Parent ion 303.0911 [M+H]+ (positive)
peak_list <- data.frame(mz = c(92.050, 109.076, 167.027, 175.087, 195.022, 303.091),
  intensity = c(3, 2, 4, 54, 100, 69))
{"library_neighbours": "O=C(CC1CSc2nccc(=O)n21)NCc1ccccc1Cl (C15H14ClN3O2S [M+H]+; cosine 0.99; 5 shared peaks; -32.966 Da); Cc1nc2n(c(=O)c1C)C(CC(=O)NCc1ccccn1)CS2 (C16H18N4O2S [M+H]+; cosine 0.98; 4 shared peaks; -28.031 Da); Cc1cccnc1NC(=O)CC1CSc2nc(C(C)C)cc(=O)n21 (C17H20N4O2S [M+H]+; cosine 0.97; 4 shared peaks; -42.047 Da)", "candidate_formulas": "C8H13F3N4O5 (+0.1 ppm), C14H14N4O2S (+0.3 ppm), C15H20Cl2O2 (-0.7 ppm); 26 CHNOPSFCl formulas within 5 ppm", "formula": "C14H14N4O2S", "groups": "amide, thioether, pyridine, pyrimidine", "smiles": "O=C(CC1CSc2nccc(=O)n21)NCc1cccnc1", "instrument": "Orbitrap ID-X", "collision_energy": "20% (normalized)"}
